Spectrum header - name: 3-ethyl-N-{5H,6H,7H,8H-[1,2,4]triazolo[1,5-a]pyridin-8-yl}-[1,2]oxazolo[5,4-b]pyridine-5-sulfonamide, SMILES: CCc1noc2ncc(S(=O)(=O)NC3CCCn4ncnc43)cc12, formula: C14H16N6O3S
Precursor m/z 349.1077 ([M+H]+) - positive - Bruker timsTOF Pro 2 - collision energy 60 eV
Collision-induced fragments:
(122.0722,100) "C6H8N3+"
(68.0500,21) "C4H6N+"
(95.0612,8) "C5H7N2+"
(92.0138,8)
(120.0569,7) "C6H6N3+"
(78.0344,5)
(119.0247,5) "C6H3N2O+"
(91.0301,4) "C5H3N2+"
